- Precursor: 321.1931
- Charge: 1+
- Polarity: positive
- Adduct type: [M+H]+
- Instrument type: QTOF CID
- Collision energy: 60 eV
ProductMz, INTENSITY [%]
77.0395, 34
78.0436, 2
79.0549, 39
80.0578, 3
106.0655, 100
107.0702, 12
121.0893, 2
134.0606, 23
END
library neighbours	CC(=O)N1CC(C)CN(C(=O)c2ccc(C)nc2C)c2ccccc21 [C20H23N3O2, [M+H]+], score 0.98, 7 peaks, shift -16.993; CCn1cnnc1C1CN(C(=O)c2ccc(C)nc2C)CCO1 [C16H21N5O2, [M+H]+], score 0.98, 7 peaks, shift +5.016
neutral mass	320.1848
candidate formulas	C16H24N4O3 (+3.1 ppm), C16H24F4N2 (-5.4 ppm), C10H25N8O2P (+6.3 ppm), C13H28N4O3S (-7.5 ppm), C13H25F5N2O (-9.0 ppm); 19 CHNOPSFCl formulas within 10 ppm
formula	C16H24N4O3
fragments	134.0606 C8H8NO+, 106.0655 C7H8N+, 77.0395 C6H5+
groups	amide, tertiary amine, pyridine, morpholine
smiles	Cc1nc(C)ccc1C(=O)N1CCOC(CN(C)CC(N)=O)C1
